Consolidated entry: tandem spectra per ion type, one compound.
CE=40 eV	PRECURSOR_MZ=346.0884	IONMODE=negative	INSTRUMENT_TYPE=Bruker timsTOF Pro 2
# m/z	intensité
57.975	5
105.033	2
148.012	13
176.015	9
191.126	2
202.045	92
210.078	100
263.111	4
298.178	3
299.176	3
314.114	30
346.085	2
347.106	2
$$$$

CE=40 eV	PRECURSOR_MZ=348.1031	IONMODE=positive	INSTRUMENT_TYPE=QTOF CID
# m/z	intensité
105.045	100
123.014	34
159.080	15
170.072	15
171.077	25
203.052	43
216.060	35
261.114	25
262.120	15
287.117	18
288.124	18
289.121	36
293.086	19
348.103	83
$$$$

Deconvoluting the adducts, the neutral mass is 347.0957 from 346.0884 as [M-H]-, 347.0958 from 348.1031 as [M+H]+.
What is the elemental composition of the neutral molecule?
C17H13N7S
Fragment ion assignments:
from the [M-H]- precursor, 202.045 C10H8N3S-; 176.015 C7H4N4S-
Predicted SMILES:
Cc1cc(Sc2nnc(-c3ccncc3)[nH]2)nc(-c2ccncc2)n1
